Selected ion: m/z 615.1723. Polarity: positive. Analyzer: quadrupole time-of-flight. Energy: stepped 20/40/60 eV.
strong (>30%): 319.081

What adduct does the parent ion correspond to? [2M+Na]+. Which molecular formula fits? C14H17ClN2O3. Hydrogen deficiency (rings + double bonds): 7.
